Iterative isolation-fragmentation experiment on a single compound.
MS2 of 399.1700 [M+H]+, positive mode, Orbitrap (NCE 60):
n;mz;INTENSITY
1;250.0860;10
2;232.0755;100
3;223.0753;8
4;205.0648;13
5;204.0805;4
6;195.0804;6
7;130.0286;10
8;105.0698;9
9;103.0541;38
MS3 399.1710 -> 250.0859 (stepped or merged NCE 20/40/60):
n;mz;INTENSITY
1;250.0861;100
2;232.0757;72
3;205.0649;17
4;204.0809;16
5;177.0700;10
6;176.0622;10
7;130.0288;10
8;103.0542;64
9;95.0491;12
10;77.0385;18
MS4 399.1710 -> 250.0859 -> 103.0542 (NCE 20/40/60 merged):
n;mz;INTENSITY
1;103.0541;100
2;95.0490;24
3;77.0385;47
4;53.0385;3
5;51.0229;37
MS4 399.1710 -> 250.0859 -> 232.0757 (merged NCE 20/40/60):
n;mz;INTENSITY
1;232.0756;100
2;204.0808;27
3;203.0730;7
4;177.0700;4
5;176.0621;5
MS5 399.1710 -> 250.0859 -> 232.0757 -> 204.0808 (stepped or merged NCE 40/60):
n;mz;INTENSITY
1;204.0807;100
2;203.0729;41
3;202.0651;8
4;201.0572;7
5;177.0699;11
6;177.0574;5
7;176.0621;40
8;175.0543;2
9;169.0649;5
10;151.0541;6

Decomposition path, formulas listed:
C25H23N2O3+ -(C9H11NO)-> C16H12NO2+ -(C8H5NO2)-> C8H7+
C25H23N2O3+ -(C9H11NO)-> C16H12NO2+ -(H2O)-> C16H10NO+ -(CO)-> C15H10N+
Give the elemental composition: C25H22N2O3. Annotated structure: O=C(NCCc1ccccc1)C(Cc1ccccc1)N1C(=O)c2ccccc2C1=O.
